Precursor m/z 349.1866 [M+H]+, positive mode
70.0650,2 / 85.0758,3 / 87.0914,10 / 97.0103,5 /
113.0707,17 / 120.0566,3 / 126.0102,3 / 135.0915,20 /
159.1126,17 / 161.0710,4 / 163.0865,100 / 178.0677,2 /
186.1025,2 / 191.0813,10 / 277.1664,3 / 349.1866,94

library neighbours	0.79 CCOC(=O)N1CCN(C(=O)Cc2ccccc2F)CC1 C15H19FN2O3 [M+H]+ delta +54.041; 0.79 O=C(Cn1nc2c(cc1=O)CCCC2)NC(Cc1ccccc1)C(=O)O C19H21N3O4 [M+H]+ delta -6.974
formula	C17H24N4O4
rdbe	8
smiles	CCOC(=O)N1CCN(C(=O)C2CCc3nn(C)c(=O)cc3C2)CC1
instrument	Orbitrap ID-X
collision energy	stepped or merged NCE 20/45/60
